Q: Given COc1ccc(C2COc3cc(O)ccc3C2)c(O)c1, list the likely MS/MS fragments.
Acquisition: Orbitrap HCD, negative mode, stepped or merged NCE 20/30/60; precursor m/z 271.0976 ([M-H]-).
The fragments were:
strong (>30%): 135.0448 [C8H7O2-] 271.0962 [C16H15O4-]
medium (5-30%): 91.0550 [C7H7-] 108.0215 [C6H4O2-] 109.0292 [C6H5O2-] 123.0448 [C7H7O2-] 134.0371 [C8H6O2-] 147.0448 [C9H7O2-] 149.0604 [C9H9O2-] 256.0727 [C15H12O4-]
weak (<5%): 41.0030 [C2HO-] 65.0393 [C5H5-] 93.0342 [C6H5O-] 121.0292 [C7H5O2-] 212.0835 [C14H12O2-] 229.0854 [C14H13O3-]
